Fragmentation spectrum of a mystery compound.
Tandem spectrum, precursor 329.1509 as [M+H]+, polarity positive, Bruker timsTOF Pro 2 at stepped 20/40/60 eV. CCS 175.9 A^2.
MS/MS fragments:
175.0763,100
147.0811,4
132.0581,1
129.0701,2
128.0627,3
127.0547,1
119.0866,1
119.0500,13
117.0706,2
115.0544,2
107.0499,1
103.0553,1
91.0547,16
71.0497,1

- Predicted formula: C18H20N2O4
- What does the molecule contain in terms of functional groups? amide; imide; benzene ring
- Write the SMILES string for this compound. O=C1CC(N(C(=O)c2cccc(C3CCOC3)c2)C2CC2)C(=O)N1
